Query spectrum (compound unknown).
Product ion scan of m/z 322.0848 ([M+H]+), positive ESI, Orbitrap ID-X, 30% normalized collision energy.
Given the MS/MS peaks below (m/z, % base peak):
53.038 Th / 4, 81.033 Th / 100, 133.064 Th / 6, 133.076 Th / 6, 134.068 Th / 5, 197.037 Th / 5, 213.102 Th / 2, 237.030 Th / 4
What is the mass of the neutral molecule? 321.0783
Formula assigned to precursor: C14H16N3O4S+
Peak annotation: 197.037 C8H9N2O2S+, 133.076 C8H9N2+, 81.033 C5H5O+, 53.038 C4H5+
Peak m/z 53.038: C4H5+
The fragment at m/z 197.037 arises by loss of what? C6H7NO2
Formula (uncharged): C14H15N3O4S
What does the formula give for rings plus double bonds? 9
Which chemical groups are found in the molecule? amide, aniline nitrogen, sulfonamide, benzene ring, furan
Best-matching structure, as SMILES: CN1c2ccccc2N(CC(=O)NCc2ccco2)S1(=O)=O
